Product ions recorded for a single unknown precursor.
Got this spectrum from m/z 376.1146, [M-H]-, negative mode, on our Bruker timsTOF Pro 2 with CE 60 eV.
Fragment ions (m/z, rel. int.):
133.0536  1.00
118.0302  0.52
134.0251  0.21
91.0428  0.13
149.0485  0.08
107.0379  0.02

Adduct [M-H]- -> M = 376.1146 + 1.0073 = 377.1219 Da
Elemental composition C18H20FN3O3S (+2.5 ppm, RDBE 10), picked from 111 formulas within 10 ppm.
Candidate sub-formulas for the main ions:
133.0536 C8H7NO-, loss of C10H12FN2O2S
118.0302 C7H4NO-, loss of C11H15FN2O2S
91.0428 C6H5N-, loss of C12H14FN2O3S
The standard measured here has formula C18H20FN3O3S and structure CC(=O)Nc1ccc(S(=O)(=O)N2CCN(c3ccccc3F)CC2)cc1.
